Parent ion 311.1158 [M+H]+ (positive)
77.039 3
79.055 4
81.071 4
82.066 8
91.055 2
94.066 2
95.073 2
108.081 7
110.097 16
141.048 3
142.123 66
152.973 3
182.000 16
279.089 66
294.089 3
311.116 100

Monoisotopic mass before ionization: 310.1075
Possible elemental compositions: C11H17F3N4OS (+3.2 ppm), C9H20ClN6O2P (+3.7 ppm), C15H22Cl2F2 (+6.0 ppm), C10H15N8O2P (+9.6 ppm); 44 CHNOPSFCl formulas within 10 ppm
Q: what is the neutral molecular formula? C11H17F3N4OS
Neutral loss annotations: CH4O (methanol) to 279.089
Candidate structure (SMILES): COCC1(CNc2nnc(C(F)(F)F)s2)CCNCC1
Which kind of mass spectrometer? Bruker timsTOF Pro 2
Which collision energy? stepped 20/40/60 eV
CCS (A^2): 166.9
